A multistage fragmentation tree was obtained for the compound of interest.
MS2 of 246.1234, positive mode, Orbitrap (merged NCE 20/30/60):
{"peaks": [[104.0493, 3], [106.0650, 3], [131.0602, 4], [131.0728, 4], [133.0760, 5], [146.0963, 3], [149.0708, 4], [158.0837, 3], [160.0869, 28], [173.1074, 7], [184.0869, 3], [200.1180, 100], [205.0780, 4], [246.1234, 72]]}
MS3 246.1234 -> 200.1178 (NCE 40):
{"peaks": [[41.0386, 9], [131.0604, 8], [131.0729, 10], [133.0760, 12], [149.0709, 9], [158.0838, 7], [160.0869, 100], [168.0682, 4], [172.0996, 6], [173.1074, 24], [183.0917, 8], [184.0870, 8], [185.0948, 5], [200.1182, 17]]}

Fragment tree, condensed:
C13H16N3O2+ -(CH2O2)-> C12H14N3+
ADDUCT	[M+H]+
FORMULA	C13H15N3O2
SMILES	Cc1cc(C)c2c(C3CC3)nn(CC(=O)O)c2n1
